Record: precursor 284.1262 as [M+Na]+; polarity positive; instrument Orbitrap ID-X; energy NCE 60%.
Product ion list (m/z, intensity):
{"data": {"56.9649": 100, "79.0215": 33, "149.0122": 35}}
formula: C15H19NO3
smiles: Cc1cc(C)cc(C(=O)N2CCCC(C(=O)O)C2)c1
name: 1-(3,5-dimethylbenzoyl)piperidine-3-carboxylic acid
